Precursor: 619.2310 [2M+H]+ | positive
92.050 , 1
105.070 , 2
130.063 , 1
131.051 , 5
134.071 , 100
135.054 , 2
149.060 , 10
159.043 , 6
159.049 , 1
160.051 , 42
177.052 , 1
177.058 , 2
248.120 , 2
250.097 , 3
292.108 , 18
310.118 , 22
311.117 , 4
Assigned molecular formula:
C17H15N3O3
MS2 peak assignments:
310.118 C17H16N3O3+, 292.108 C17H14N3O2+, 160.051 C8H6N3O+, 149.060 C9H9O2+, 134.071 C7H8N3+
Groups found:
carboxylic acid, amide, benzene ring, imidazole
Can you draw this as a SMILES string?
O=C(CCc1ccccc1C(=O)O)Nc1nc2ccccc2[nH]1
Instrument:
Bruker timsTOF Pro 2
Which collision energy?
60 eV
Collision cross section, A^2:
251.7
